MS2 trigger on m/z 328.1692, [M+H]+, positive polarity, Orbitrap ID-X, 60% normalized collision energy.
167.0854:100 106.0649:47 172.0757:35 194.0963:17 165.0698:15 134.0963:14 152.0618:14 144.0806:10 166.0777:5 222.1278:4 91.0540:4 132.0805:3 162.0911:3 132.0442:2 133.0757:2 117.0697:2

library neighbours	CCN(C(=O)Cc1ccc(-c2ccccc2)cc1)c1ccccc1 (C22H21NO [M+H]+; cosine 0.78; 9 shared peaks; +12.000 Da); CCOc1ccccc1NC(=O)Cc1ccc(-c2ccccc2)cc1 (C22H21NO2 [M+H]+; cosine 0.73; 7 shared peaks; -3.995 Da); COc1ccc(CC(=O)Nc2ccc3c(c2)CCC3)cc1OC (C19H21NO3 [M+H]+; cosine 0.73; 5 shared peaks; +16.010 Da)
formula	C23H21NO
fragments	172.0757 C11H10NO+; 167.0854 C13H11+; 106.0649 C7H8N+
diagnostic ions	91.0540 = benzyl/tropylium
smiles	O=C(C(c1ccccc1)c1ccccc1)N1CCCc2ccccc21
